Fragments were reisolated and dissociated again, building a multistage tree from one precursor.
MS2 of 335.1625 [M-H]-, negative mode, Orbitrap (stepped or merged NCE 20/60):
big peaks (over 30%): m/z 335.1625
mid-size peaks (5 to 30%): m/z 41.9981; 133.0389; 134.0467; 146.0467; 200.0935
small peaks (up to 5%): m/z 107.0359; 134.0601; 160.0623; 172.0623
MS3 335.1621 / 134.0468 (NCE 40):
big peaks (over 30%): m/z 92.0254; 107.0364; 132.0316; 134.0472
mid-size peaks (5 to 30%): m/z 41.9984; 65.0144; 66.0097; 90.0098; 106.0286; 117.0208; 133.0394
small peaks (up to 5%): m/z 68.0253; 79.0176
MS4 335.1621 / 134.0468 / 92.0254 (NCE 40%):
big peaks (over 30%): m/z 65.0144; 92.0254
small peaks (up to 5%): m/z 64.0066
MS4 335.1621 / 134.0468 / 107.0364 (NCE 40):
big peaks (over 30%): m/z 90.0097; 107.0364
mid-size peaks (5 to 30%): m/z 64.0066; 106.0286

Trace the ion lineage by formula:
C18H19N6O-, minus C13H15NO gives C5H4N5-, minus CH2N2 gives C4H2N3-
C18H19N6O-, minus C13H15NO gives C5H4N5-, minus CHN gives C4H3N4-
Question: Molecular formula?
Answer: C18H20N6O
Question: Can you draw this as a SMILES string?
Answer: Cc1ccccc1C(=O)NC1CCN(c2ncnc3nc[nH]c23)CC1
